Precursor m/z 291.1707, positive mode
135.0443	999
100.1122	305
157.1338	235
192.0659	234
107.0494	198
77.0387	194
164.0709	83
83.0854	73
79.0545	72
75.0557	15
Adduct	[M+H]+
Candidate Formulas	C9H22N8OS (-1.1 ppm), C16H22N2O3 (+1.3 ppm), C13H23FN2O4 (-2.6 ppm); 14 CHNOPSFCl formulas within 10 ppm
Formula	C16H22N2O3
Fragments	192.0659 C10H10NO3+; 164.0709 C9H10NO2+; 157.1338 C8H17N2O+; 135.0443 C8H7O2+; 107.0494 C7H7O+; 100.1122 C6H14N+; 83.0854 C6H11+; 77.0387 C6H5+
Smiles	Cc1ccc(O)c(C(=O)NCC(=O)NC2CCCCC2)c1
Instrument	Bruker timsTOF Pro 2
Collision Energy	20/40/60 eV combined
Ccs	176.0
